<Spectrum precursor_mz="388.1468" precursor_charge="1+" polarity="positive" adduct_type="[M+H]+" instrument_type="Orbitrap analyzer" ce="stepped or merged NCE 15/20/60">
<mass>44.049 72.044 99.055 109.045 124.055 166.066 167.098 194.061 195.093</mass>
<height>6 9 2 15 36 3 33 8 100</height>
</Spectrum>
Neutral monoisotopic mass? 387.1394. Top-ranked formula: C20H19F2N3O3. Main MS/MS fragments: 195.093 C10H12FN2O+; 167.098 C9H12FN2+; 124.055 C7H7FN+; 109.045 C7H6F+; 72.044 C3H6NO+. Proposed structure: c1ccc(F)cc1CC(=O)NCC(=O)N1CCNC(=O)C1c1ccccc1F.
